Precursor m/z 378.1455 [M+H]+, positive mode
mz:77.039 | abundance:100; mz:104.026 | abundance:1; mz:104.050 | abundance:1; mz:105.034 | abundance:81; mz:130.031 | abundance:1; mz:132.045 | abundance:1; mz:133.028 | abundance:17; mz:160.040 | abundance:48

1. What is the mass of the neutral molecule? 377.1376
2. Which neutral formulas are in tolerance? C13H21ClFN7O3 (+1.0 ppm), C21H19N3O4 (+1.8 ppm), C16H22ClF6N (+9.9 ppm); 107 CHNOPSFCl formulas within 10 ppm
3. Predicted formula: C21H19N3O4
4. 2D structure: O=C(CN1C(=O)c2ccccc2C1=O)N1CCN(C(=O)c2ccccc2)CC1
5. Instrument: Bruker timsTOF Pro 2
6. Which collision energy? 60 eV
7. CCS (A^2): 187.4
